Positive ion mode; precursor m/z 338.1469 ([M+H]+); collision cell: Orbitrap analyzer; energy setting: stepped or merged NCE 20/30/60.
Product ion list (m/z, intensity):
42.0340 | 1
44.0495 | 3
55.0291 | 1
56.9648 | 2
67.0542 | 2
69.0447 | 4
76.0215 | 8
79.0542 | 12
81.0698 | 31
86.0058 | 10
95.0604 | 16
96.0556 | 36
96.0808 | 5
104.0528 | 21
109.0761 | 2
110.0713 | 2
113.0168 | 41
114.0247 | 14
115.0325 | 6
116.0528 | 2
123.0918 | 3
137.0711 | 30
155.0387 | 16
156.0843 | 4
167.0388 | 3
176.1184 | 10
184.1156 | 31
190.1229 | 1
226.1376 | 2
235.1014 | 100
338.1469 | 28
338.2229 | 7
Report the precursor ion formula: C15H24N5S2+
Seeing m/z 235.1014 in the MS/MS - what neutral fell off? C4H9NS
Give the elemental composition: C15H23N5S2
Detected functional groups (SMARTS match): tertiary amine, thioether, imidazole
Structure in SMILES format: Cc1cn2nc(NCC3(N4CCSCC4)CCCC3)sc2n1
